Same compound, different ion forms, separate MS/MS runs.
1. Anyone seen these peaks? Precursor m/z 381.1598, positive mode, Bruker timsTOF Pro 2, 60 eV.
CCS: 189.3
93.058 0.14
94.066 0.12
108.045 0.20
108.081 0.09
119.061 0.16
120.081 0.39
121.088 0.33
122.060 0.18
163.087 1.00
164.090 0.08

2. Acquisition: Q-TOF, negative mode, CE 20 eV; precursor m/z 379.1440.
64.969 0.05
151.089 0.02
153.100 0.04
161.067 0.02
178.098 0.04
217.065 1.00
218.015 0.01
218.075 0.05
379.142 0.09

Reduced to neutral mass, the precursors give 380.1525 from 381.1598 as [M+H]+; 380.1513 from 379.1440 as [M-H]-.
Give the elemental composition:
C17H24N4O4S
Label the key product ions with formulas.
from the [M+H]+ precursor, 163.087 C9H11N2O+, 122.060 C7H8NO+, 121.088 C8H11N+, 120.081 C8H10N+, 108.045 C6H6NO+
Give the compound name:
N2-[(3-ethylpyridin-4-yl)methyl]-N8-methyl-5,5-dioxo-5lambda6-thia-2-azaspiro[3.4]octane-2,8-dicarboxamide
Proposed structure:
n1ccc(CNC(=O)N2CC3(C2)C(C(=O)NC)CCS3(=O)=O)c(CC)c1
